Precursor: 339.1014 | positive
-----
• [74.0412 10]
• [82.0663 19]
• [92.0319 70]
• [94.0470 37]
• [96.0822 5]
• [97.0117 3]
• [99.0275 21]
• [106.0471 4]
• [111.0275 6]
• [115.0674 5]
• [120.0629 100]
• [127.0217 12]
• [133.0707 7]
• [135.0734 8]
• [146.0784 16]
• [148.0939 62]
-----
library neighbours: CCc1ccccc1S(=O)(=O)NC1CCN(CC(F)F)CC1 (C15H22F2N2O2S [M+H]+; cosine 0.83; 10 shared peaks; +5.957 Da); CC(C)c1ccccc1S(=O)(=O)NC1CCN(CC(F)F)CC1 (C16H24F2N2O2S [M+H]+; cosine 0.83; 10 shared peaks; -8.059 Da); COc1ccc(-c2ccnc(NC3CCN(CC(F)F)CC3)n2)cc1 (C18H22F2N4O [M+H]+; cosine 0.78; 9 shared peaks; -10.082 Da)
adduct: [M+H]+
formula: C13H20F2N2O2S2
fragments: 148.0939 C7H12F2N+, 120.0629 C5H8F2N+, 94.0470 C3H6F2N+, 92.0319 C3H4F2N+, 82.0663 C5H8N+
smiles: Cc1cc(S(=O)(=O)NC2CCN(CC(F)F)CC2)sc1C
name: N-[1-(2,2-difluoroethyl)piperidin-4-yl]-4,5-dimethylthiophene-2-sulfonamide
instrument: Bruker timsTOF Pro 2
collision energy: 60 eV
ccs: 174.2
